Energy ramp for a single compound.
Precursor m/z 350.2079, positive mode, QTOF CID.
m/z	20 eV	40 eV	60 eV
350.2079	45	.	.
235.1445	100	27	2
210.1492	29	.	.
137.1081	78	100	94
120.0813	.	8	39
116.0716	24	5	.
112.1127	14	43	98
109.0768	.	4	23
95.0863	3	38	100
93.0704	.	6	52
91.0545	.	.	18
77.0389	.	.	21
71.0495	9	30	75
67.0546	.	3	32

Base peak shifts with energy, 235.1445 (C13H19N2O2+) first, then 95.0863 (C7H11+) at the top of the ramp.
Adduct	[M+H]+
Fragments	235.1445 C13H19N2O2+, 210.1492 C12H20NO2+, 137.1081 C8H13N2+, 120.0813 C8H10N+, 116.0716 C5H10NO2+, 112.1127 C7H14N+, 109.0768 C6H9N2+, 95.0863 C7H11+
Formula	C18H27N3O4
Smiles	n1oc(C2CCOC2)nc1C1(NC(=O)C2CCCO2)CCCCCC1
